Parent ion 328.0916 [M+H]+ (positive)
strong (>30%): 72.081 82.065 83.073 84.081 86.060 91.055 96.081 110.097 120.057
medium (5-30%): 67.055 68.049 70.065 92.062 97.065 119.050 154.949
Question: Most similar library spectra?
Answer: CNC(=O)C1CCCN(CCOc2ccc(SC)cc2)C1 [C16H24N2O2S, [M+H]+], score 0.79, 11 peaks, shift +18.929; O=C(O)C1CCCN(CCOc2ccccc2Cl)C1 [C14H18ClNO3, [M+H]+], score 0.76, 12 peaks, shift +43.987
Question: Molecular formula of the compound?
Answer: C15H22BrNO2
Question: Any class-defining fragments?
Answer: 84.081 = tetrahydropyridinium (piperidine type)
Question: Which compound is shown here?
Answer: 1-{1-[2-(2-bromophenoxy)ethyl]piperidin-3-yl}ethan-1-ol
Question: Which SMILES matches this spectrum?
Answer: CC(O)C1CCCN(CCOc2ccccc2Br)C1
Question: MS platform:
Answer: Bruker timsTOF Pro 2
Question: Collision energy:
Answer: 60 eV
Question: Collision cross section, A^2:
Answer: 164.5
